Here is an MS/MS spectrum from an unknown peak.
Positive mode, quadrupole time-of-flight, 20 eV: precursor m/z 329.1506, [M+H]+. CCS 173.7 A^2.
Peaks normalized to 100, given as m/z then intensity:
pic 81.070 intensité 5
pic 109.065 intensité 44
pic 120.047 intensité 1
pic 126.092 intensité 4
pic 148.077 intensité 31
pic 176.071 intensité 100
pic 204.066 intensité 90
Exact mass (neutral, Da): 328.1423. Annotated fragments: 204.066 C11H10NO3+; 176.071 C10H10NO2+; 148.077 C9H10NO+; 126.092 C7H12NO+; 109.065 C7H9O+; 81.070 C6H9+. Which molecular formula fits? C18H20N2O4. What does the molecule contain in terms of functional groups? amide, lactam, benzene ring, furan. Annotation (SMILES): CC(Cc1ccco1)NC(=O)CN1C(=O)C(C)Oc2ccccc21. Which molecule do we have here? N-[1-(furan-2-yl)propan-2-yl]-2-(2-methyl-3-oxo-3,4-dihydro-2H-1,4-benzoxazin-4-yl)acetamide.
